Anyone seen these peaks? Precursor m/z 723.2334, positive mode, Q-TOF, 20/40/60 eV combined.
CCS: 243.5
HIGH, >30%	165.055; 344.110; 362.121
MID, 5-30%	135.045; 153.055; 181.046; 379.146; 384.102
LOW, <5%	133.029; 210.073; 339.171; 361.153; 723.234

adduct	[2M+H]+
formula	C19H17F2NO4
fragments	344.110 C19H16F2NO3+; 181.046 C10H7F2O+; 165.055 C9H9O3+; 153.055 C8H9O3+; 135.045 C8H7O2+; 133.029 C8H5O2+
smiles	COc1ccc(CNC(=O)C2CC2c2ccc(F)c(F)c2)cc1C(=O)O
